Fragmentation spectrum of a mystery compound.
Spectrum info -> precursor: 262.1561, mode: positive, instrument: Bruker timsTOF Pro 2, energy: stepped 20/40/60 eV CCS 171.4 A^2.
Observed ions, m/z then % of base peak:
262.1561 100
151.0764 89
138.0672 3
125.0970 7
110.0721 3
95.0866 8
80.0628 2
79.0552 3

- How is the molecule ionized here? [M+H]+
- State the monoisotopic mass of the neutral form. 261.1477
- What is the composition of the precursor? C14H20N3O2+
- Main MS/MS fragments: 151.0764 C9H11O2+, 138.0672 C6H8N3O+, 125.0970 C8H13O+, 110.0721 C5H8N3+, 95.0866 C7H11+
- What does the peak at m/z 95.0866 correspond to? C7H11+
- The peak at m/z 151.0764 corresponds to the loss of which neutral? C5H9N3
- Neutral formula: C14H19N3O2
- What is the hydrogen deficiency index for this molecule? 7
- Functional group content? amide, furan, pyrazole
- What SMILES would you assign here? CCc1cc(C(=O)Nc2cnn(CC)c2)oc1CC
- Give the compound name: 4,5-diethyl-N-(1-ethyl-1H-pyrazol-4-yl)furan-2-carboxamide
